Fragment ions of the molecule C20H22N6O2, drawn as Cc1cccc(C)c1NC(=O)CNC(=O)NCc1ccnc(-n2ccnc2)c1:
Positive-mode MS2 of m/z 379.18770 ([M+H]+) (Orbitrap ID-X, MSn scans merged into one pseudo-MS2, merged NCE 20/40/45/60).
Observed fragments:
- m/z 63.02288: 15
- m/z 79.05418: 7
- m/z 95.04912: 10
- m/z 105.06983: 15
- m/z 122.09634: 36
- m/z 132.06818: 7
- m/z 151.05021: 7
- m/z 159.07907: 21
- m/z 165.06591: 11
- m/z 175.09790: 9
- m/z 201.07711: 100
- m/z 379.18752: 22
